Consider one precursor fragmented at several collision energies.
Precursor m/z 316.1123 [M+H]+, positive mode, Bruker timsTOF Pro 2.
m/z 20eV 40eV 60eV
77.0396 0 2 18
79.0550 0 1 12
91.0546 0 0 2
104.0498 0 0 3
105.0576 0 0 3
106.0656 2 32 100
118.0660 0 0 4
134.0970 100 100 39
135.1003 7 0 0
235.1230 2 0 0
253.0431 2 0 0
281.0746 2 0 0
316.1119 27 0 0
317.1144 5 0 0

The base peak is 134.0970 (C9H12N+) when the collision energy is low and 106.0656 (C7H8N+) when it is high.
- Top-ranked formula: C16H17N3O2S
- Give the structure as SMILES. c1ccc(N(CC)CC2=Nc3ccccc3S(=O)(=O)N2)cc1
